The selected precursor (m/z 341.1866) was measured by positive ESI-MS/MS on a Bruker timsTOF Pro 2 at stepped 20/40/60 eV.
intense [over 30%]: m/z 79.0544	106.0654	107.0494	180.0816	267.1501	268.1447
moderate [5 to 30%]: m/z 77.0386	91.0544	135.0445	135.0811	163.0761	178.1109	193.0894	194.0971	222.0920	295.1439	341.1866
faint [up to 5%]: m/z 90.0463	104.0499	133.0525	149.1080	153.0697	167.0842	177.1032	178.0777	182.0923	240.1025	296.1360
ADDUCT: [M+H]+
NEUTRAL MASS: 340.1787
FORMULA: C20H24N2O3
FRAGMENTS: 267.1501 C17H19N2O+; 194.0971 C14H12N+; 180.0816 C13H10N+; 135.0445 C8H7O2+; 107.0494 C7H7O+; 106.0654 C7H8N+; 91.0544 C7H7+; 79.0544 C6H7+
RDBE: 10
NAME: ethyl 2-({4-[(dimethylcarbamoyl)methyl]phenyl}amino)-2-phenylacetate
SMILES: CCOC(=O)C(Nc1ccc(CC(=O)N(C)C)cc1)c1ccccc1
